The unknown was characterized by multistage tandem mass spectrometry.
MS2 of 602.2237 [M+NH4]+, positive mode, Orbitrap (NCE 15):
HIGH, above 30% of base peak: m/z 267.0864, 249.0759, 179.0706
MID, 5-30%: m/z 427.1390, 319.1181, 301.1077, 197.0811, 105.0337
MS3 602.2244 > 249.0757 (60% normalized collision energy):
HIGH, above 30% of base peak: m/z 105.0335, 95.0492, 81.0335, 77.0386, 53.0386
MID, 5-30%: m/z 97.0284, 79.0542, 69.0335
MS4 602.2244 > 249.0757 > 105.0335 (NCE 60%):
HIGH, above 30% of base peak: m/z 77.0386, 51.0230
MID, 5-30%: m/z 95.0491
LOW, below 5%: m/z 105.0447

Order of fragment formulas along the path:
C30H36NO12+ -(C17H23NO7)-> C13H13O5+ -(C6H8O4)-> C7H5O+
FORMULA: C30H32O12
SMILES: CC12CC3(O)OC(O1)C1(COC(=O)c4ccccc4)C3CC21OC1OC(COC(=O)c2ccccc2)C(O)C(O)C1O
NAME: Benzoylpaeoniflorin
